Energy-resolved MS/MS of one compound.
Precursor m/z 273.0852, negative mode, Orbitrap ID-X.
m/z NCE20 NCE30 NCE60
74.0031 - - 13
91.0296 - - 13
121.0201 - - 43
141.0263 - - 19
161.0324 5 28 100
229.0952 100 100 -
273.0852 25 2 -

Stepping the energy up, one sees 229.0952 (C11H12F3N2-) lose its lead to 161.0324 (C6H4F3N2-).
- Which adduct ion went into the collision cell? [M-H]-
- Peak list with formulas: 229.0952 C11H12F3N2-; 161.0324 C6H4F3N2-; 141.0263 C6H3F2N2-; 121.0201 C6H2FN2-; 91.0296 C5H3N2-; 74.0031 C5N-
- MolecularFormula: C12H13F3N2O2
- Translate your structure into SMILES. CC1CN(c2ncccc2C(F)(F)F)CC1C(=O)O
